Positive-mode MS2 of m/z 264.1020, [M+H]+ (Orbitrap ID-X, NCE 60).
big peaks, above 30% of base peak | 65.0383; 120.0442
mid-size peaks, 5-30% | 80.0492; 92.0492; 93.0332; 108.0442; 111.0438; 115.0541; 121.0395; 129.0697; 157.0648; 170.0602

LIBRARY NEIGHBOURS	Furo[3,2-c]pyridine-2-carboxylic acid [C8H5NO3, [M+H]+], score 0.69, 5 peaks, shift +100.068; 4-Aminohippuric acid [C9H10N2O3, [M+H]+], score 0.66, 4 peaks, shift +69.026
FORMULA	C17H13NO2
SMILES	Oc1ccccc1N=Cc1c(O)ccc2ccccc12
NAME	HAMNO
